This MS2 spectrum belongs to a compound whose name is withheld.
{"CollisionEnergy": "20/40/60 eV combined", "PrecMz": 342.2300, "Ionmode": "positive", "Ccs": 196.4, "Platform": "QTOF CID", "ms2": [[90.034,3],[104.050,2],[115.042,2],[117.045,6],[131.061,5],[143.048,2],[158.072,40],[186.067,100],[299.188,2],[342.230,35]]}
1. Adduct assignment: [M+H]+
2. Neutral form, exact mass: 341.2216
3. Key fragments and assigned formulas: 186.067 C10H8N3O+, 158.072 C9H8N3+, 90.034 C6H4N+
4. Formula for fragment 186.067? C10H8N3O+
5. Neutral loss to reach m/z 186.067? C9H20N2
6. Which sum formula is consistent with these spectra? C19H27N5O
7. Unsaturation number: 9
8. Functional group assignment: amide, tertiary amine, benzene ring, piperazine
9. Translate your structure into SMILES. CC(C)CCN1CCN(C(=O)c2ccc(-c3ncn(C)n3)cc2)CC1
